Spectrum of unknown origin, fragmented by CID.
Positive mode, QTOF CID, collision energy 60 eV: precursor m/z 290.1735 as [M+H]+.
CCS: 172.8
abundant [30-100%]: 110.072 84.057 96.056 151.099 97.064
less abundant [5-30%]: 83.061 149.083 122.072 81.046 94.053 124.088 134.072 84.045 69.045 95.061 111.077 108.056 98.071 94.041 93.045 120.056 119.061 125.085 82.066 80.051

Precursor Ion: C13H20N7O+
Fragments: 110.072 C5H8N3+, 96.056 C4H6N3+, 84.057 C3H6N3+
Formula: C13H19N7O
Rdbe: 8
Smiles: CCn1cc(NC(=O)C2Cn3c(C)nnc3CN2C)cn1
Name: N-(1-ethyl-1H-pyrazol-4-yl)-3,7-dimethyl-5H,6H,7H,8H-[1,2,4]triazolo[4,3-a]pyrazine-6-carboxamide
